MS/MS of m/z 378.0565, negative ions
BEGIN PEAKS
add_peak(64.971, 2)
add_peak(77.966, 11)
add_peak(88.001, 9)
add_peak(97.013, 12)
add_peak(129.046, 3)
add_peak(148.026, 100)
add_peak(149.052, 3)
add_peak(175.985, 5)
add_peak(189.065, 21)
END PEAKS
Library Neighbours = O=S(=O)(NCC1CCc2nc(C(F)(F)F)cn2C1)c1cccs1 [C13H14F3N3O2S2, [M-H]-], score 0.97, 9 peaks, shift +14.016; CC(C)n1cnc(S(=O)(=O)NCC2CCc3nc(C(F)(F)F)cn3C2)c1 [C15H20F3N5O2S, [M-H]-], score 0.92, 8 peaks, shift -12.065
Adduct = [M-H]-
Candidate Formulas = C14H16F3N3O2S2 (+0.5 ppm), C16H14F5NO2S (-7.3 ppm), C13H24Cl2FNO2S2 (+7.4 ppm); 154 CHNOPSFCl formulas within 10 ppm
Formula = C14H16F3N3O2S2
Smiles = Cc1ccc(S(=O)(=O)NCC2CCc3nc(C(F)(F)F)cn3C2)s1
Instrument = Bruker timsTOF Pro 2
Collision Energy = 60 eV
Ccs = 185.6
